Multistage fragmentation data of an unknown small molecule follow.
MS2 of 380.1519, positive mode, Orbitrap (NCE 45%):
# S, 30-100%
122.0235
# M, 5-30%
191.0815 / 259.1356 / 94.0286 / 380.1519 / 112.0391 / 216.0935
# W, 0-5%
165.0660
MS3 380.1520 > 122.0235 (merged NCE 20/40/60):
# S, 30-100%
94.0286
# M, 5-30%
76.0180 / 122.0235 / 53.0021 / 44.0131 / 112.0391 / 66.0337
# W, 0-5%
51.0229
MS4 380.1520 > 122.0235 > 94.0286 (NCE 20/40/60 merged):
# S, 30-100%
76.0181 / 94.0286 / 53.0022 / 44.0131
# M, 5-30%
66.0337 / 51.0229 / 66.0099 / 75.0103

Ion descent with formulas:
C20H19FN5O2+ -(C14H15FN4)-> C6H4NO2+ -(CO)-> C5H4NO+
Adduct: [M+H]+
Formula: C20H18FN5O2
Smiles: O=C(c1cncc(O)c1)N1CCN(c2ncnc(-c3ccccc3)c2F)CC1
